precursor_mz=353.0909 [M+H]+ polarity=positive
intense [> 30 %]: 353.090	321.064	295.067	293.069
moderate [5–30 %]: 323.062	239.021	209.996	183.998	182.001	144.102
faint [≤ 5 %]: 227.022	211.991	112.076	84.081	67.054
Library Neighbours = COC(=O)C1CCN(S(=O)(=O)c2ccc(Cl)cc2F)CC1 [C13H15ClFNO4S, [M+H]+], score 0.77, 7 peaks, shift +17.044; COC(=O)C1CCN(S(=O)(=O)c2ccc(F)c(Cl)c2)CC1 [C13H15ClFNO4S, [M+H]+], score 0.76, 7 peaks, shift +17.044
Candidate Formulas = C16H17ClN2O5 (+2.9 ppm), C15H17N2O6P (+3.4 ppm), C12H15F3N4O3S (+5.5 ppm), C18H16N4S2 (+5.6 ppm), C10H16N4O10 (-8.6 ppm); 125 CHNOPSFCl formulas within 10 ppm
Formula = C16H17ClN2O5
Fragments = 321.064 C15H14ClN2O4+, 293.069 C14H14ClN2O3+, 209.996 C9H5ClNO3+, 182.001 C8H5ClNO2+, 144.102 C7H14NO2+
Smiles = COC(=O)C1CCN(C(=O)Cn2c(=O)oc3cc(Cl)ccc32)CC1
Name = methyl 1-[2-(6-chloro-2-oxo-2,3-dihydro-1,3-benzoxazol-3-yl)acetyl]piperidine-4-carboxylate
Instrument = Bruker timsTOF Pro 2
Collision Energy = 20 eV
Ccs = 178.6
